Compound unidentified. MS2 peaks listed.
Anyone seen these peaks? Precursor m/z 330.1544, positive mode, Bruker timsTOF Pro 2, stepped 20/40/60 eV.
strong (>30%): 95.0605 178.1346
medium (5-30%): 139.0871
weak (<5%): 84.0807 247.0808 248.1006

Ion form [M+H]+; neutral M computed as 330.1544 - 1.0073 = 329.1471.
Elemental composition C14H18F3N5O (+2.4 ppm, RDBE 7), picked from 39 formulas within 10 ppm.
Explaining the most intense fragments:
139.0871 C7H11N2O+, loss of C7H8F3N3
95.0605 C5H7N2+, loss of C9H12F3N3O
84.0807 C5H10N+, loss of C9H9F3N4O; tetrahydropyridinium (piperidine type)
Identification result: 1-[(1-methyl-1H-pyrazol-5-yl)methyl]-2-[5-(2,2,2-trifluoroethyl)-1,3,4-oxadiazol-2-yl]piperidine (C14H18F3N5O) with SMILES Cn1nccc1CN1CCCCC1c1nnc(CC(F)(F)F)o1.
